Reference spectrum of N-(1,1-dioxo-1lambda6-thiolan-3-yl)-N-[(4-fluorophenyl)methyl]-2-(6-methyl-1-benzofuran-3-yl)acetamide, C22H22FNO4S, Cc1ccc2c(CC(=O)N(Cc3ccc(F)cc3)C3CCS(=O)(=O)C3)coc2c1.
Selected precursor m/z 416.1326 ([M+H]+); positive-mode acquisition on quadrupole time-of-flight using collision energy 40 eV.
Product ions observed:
{253.103, 34};{239.091, 8};{235.090, 4};{225.107, 15};{218.073, 2};{211.083, 2};{210.084, 3};{173.059, 5};{167.117, 2};{145.065, 34};{134.050, 2};{119.086, 17};{115.056, 8};{109.046, 100};{91.056, 2}
